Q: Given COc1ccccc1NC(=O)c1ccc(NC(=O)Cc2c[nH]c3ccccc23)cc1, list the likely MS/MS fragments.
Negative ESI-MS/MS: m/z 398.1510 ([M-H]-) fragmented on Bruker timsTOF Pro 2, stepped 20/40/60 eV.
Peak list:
{398.1513, 100%} | {134.0252, 32%} | {107.0379, 24%} | {241.0990, 19%} | {226.0753, 12%} | {130.0671, 11%} | {92.0509, 8%} | {253.0625, 8%} | {267.0784, 6%} | {128.0507, 4%} | {252.0543, 2%} | {122.0616, 2%} | {209.0720, 2%}
CCS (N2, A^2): 210.0
